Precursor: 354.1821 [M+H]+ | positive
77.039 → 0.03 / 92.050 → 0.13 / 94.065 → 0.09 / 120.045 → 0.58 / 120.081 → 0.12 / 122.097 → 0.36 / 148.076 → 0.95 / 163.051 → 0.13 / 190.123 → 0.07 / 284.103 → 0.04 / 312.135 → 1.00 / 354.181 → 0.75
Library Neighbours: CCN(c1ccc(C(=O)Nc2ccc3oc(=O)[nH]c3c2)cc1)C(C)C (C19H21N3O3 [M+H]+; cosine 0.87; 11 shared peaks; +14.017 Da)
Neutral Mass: 353.1739
Candidate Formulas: C20H23N3O3 (+2.5 ppm), C10H24ClF4N7 (+8.6 ppm), C18H22F3N3O (+9.4 ppm), C17H25ClFN5 (-9.7 ppm); 45 CHNOPSFCl formulas within 10 ppm
Formula: C20H23N3O3
Diagnostic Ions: 77.039 = phenyl
Rdbe: 11
Smiles: c12ccc(NC(=O)c3ccc(N(CC)C(C)C)cc3)cc1oc(=O)n2C
Name: 4-[ethyl(propan-2-yl)amino]-N-(3-methyl-2-oxo-2,3-dihydro-1,3-benzoxazol-6-yl)benzamide
Instrument: Bruker timsTOF Pro 2
Collision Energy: 20/40/60 eV combined
Ccs: 196.7
